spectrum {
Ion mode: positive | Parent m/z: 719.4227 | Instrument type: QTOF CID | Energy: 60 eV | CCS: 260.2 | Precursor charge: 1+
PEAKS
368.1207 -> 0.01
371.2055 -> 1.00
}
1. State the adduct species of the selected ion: [2M+Na]+
2. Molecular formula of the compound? C18H28N4O3
3. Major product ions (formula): 371.2055 C18H28N4NaO3+
